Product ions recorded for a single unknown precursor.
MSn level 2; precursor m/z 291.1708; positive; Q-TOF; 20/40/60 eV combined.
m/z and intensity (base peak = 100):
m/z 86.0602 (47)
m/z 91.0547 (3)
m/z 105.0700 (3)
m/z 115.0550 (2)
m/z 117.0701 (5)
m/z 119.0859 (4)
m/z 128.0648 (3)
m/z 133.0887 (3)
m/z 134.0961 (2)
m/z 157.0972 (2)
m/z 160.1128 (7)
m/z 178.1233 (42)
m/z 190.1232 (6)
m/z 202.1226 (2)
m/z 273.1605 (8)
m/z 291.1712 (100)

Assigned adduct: [M+H]+. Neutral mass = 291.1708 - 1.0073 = 290.1635 Da.
Candidate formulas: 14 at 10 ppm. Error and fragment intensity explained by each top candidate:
C9H22N8OS -0.7 ppm, 52%
C16H22N2O3 +1.7 ppm, 98%
C11H23ClN6O +4.6 ppm, 45%
C10H23N6O2P +5.2 ppm, 93%
C9H19FN8O2 +7.0 ppm, 93%
Highest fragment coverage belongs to C16H22N2O3, which deviates by +1.7 ppm and has RDBE 7.
Assigned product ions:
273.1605 C16H21N2O2+, loss of water (H2O)
190.1232 C12H16NO+, loss of C4H7NO2
178.1233 C11H16NO+, loss of C5H7NO2
160.1128 C11H14N+, loss of C5H9NO3
119.0859 C9H11+, loss of C7H12N2O3
117.0701 C9H9+, loss of C7H14N2O3
86.0602 C4H8NO+, loss of C12H15NO2
Give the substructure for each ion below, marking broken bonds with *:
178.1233 *N1CCOC(c2ccccc2C)C1
119.0859 *CC(*)c1ccccc1C
117.0701 *CC(*)c1ccccc1C
86.0602 *C1CNCCO1
Identity: 2-(2-methylphenyl)-4-(morpholine-2-carbonyl)morpholine, C16H22N2O3, structure Cc1ccccc1C1CN(C(=O)C2CNCCO2)CCO1.
